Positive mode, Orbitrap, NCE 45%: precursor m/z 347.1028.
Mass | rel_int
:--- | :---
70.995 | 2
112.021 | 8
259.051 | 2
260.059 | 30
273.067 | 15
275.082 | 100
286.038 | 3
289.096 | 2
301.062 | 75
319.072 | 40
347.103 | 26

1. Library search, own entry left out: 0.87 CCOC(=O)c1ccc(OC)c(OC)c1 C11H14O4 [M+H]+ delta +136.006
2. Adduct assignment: [M+H]+
3. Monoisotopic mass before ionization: 346.0963
4. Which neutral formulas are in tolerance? C12H16ClFN6O3 (-0.3 ppm), C20H14N2O4 (+0.5 ppm), C15H17F3N2O2S (-2.2 ppm), C11H23ClN2O6S (-2.9 ppm), C16H21F2O2PS (-3.7 ppm); 51 CHNOPSFCl formulas within 5 ppm
5. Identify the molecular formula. C15H17F3N2O2S
6. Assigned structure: O(CC)C(=O)c1sc2nc(C(C)(C)C)cc(C(F)(F)F)c2c1N
